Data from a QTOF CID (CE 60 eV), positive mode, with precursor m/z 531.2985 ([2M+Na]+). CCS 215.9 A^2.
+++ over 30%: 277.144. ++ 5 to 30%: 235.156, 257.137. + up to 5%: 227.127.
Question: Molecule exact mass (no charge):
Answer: 254.1543
Question: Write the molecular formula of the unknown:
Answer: C12H19FN4O
Question: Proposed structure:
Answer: Cc1nnc(CN2CC(F)CC2CO)n1C1CC1
